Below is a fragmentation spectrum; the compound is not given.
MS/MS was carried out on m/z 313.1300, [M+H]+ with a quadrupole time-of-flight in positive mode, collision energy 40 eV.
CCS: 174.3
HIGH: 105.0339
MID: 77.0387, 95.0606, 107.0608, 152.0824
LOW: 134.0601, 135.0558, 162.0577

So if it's [M+H]+, the molecule itself is 313.1300 - 1.0073 = 312.1227 Da.
Taking C16H16N4O3 from the 40 candidates at 10 ppm (+1.5 ppm error, RDBE 11).
With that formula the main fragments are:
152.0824 C7H10N3O+, loss of C9H7NO2
134.0601 C8H8NO+, loss of C8H9N3O2
107.0608 C6H7N2+, loss of C10H10N2O3
105.0339 C7H5O+, loss of C9H12N4O2; benzoyl
95.0606 C5H7N2+, loss of C11H10N2O3
77.0387 C6H5+, loss of C10H12N4O3; phenyl
Which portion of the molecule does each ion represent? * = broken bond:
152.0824 *NCC(=O)Nc1cccnc1
134.0601 *CNC(=O)c1ccccc1
105.0339 *C(=O)c1ccccc1
95.0606 *Nc1cccnc1
Structure: O=C(CNC(=O)c1ccccc1)NCC(=O)Nc1cccnc1 (C16H16N4O3).
